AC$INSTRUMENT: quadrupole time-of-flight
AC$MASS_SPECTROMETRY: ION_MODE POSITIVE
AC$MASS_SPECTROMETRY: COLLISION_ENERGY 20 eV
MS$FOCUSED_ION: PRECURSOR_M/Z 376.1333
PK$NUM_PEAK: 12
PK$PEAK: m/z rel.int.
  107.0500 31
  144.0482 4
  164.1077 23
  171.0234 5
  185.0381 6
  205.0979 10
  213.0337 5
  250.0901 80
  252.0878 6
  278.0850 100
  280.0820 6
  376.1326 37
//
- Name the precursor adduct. [M+H]+
- Monoisotopic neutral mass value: 375.1253
- Possible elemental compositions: C18H21N3O4S (+2.0 ppm), C15H28ClF2NOS2 (-2.3 ppm), C16H24ClFN3O2P (-4.9 ppm), C15H25N3O4S2 (-7.0 ppm), C14H25Cl2F2N3O2 (-8.4 ppm); 102 CHNOPSFCl formulas within 10 ppm
- Molecular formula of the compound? C18H21N3O4S
- Structure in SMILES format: Cc1cc(NC(=O)CSCC(=O)N(Cc2cccc(O)c2)C2CC2)no1
- Assigned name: N-cyclopropyl-N-[(3-hydroxyphenyl)methyl]-2-({[(5-methyl-1,2-oxazol-3-yl)carbamoyl]methyl}sulfanyl)acetamide
